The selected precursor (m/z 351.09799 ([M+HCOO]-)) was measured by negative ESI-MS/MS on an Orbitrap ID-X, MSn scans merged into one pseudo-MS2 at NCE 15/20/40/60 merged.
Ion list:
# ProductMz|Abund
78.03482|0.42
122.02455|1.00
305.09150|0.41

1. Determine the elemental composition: C18H14N2O3
2. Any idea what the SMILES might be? O=C(COC(=O)c1cccnc1)Nc1ccc2ccccc2c1
